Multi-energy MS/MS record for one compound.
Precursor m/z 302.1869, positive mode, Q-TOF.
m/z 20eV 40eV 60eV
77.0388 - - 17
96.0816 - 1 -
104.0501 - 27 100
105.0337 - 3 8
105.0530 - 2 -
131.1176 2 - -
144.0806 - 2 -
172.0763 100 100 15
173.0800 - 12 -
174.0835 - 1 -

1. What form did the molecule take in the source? [M+H]+
2. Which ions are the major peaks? 172.0763 C11H10NO+, 77.0388 C6H5+
3. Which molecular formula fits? C17H23N3O2
4. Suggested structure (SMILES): Cc1nc(-c2ccccc2)oc1CN1CCC(O)(CN)CC1
5. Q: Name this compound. 4-(aminomethyl)-1-[(4-methyl-2-phenyl-1,3-oxazol-5-yl)methyl]piperidin-4-ol
